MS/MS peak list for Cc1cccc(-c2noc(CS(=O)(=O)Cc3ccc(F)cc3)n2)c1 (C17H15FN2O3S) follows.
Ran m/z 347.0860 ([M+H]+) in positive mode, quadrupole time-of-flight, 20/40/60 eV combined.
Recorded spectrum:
	83.0292[72]
	91.0546[41]
	109.0453[999]
	123.0610[76]
	133.0765[154]
CCS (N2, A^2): 171.3
